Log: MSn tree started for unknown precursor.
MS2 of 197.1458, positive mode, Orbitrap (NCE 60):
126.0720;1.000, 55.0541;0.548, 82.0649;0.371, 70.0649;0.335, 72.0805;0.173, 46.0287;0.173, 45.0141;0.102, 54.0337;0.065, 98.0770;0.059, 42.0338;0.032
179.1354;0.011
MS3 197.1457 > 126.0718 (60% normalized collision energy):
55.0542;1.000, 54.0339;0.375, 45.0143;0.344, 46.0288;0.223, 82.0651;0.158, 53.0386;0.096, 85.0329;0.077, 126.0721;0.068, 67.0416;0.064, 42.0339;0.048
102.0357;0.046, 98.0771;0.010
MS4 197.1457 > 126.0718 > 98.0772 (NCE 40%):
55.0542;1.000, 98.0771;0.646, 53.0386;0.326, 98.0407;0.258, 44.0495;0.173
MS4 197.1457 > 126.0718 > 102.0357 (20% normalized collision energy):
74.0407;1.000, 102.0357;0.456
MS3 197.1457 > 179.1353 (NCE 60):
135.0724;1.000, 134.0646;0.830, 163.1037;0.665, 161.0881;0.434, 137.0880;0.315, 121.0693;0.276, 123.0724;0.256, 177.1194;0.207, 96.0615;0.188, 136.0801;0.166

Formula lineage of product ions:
C9H18BN2O2+ -(C4H9N)-> C5H9BNO2+ -(CO)-> C4H9BNO+
C9H18BN2O2+ -(H2O)-> C9H16BN2O+
Adduct	[M+H-H2O]+
Formula	C9H19BN2O3
Smiles	CC(C)C(N)C(=O)N1CCCC1B(O)O
Name	Talabostat
